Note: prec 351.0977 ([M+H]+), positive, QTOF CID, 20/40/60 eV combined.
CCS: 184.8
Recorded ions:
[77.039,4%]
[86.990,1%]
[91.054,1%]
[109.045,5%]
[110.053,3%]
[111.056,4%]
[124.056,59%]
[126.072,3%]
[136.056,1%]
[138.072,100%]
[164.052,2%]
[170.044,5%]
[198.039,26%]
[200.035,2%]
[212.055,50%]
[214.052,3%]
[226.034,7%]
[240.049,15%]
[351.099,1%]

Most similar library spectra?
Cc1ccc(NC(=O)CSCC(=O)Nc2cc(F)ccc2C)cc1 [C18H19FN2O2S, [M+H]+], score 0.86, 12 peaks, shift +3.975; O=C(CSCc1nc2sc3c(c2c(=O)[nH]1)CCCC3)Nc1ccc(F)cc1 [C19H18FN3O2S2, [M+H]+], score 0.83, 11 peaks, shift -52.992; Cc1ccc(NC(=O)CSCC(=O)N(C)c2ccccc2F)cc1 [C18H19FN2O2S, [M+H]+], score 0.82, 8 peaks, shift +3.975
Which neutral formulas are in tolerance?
C17H16F2N2O2S (+1.1 ppm), C11H18F4N2O4S (-5.5 ppm), C18H15N4O2P (-8.1 ppm), C14H17ClF6O (+9.2 ppm), C9H17F3N4O5S (+9.3 ppm); 118 CHNOPSFCl formulas within 10 ppm
Which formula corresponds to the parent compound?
C17H16F2N2O2S
Any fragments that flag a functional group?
109.045 = fluorobenzyl, 77.039 = phenyl
Functional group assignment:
amide; thioether; benzene ring; aryl fluoride
Structure, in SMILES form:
c1cc(NC(=O)CSCC(=O)Nc2ccccc2F)cc(F)c1C
